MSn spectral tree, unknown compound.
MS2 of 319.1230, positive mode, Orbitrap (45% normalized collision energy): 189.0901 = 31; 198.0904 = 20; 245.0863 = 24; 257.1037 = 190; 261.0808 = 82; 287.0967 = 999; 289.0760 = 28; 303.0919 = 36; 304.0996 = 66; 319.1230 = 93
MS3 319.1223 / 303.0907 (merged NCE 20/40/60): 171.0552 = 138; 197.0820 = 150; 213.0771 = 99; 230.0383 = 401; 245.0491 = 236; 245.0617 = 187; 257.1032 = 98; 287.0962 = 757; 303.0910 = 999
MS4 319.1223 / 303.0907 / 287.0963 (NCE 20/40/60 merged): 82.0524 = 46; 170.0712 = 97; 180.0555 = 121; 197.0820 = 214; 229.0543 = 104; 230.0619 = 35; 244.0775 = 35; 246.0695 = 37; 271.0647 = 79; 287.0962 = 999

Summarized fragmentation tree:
C15H19N4O2S+, minus CH4 gives C14H15N4O2S+, minus O gives C14H15N4OS+
Question: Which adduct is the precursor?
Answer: [M+H]+
Question: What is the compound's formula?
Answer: C15H18N4O2S
Question: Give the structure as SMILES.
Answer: COc1ccc(NC(C)=O)cc1Nc1nc(SC)ncc1C
